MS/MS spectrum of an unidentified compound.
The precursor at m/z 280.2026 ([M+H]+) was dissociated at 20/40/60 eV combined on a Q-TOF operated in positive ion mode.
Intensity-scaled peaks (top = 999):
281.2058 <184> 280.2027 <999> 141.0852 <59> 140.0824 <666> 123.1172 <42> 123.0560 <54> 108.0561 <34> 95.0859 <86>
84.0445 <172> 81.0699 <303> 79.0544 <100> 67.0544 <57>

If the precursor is [M+H]+, then M = 280.2026 - 1.0073 = 279.1953 Da.
Formula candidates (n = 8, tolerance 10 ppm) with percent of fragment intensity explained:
C8H25N9S -0.1 ppm, 35%
C15H25N3O2 +2.3 ppm, 86%
C13H30NO3P -3.6 ppm, 43%
Scoring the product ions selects C15H25N3O2 (mass error +2.3 ppm, RDBE 5).
Fragment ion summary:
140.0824 C6H10N3O+, loss of C9H16O
123.1172 C9H15+, loss of C6H11N3O2
123.0560 C6H7N2O+, loss of C9H19NO
108.0561 C5H6N3+, loss of C10H20O2
95.0859 C7H11+, loss of C8H15N3O2
84.0445 C4H6NO+, loss of C11H20N2O
81.0699 C6H9+, loss of C9H17N3O2
79.0544 C6H7+, loss of C9H19N3O2
67.0544 C5H7+, loss of C10H19N3O2
Candidate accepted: COc1cc(C)nc(NC(CCO)C2CCCCC2)n1, C15H25N3O2.
